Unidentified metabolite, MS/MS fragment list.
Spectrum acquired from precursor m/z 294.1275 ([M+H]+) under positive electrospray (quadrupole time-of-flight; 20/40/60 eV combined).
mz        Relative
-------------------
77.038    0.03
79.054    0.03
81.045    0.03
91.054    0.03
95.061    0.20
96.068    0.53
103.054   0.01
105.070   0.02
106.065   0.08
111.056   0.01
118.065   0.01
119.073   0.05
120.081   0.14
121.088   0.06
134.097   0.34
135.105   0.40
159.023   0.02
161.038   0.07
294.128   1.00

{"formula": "C14H19N3O2S", "smiles": "CCc1cccc(N(C)S(=O)(=O)c2c(C)n[nH]c2C)c1"}
